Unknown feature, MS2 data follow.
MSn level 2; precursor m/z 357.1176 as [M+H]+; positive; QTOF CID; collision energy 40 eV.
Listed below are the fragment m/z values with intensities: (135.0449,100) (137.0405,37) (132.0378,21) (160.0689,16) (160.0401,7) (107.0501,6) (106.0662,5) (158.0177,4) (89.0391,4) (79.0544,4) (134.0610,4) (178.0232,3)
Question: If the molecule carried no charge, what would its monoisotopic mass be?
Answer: 356.1096
Question: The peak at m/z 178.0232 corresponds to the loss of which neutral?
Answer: C10H13NO2
Question: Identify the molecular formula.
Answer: C15H15F3N4O3
Question: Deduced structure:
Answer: CCn1ncc(NC(=O)NCc2cccc(C(=O)O)c2)c1C(F)(F)F
